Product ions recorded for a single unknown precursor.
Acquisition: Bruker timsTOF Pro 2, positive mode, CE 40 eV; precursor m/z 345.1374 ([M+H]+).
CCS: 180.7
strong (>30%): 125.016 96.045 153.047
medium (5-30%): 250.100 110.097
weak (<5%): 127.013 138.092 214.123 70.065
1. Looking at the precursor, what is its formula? C19H22ClN2O2+
2. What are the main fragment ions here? 153.047 C9H10Cl+; 125.016 C7H6Cl+; 96.045 C5H6NO+
3. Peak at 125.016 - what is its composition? C7H6Cl+
4. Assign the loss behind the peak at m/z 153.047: C10H12N2O2
5. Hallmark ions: 125.016 = chlorobenzyl
6. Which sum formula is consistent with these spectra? C19H21ClN2O2
7. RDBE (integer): 10
8. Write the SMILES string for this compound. CC(C)(C(=O)N1CCC(Oc2cccnc2)C1)c1ccccc1Cl
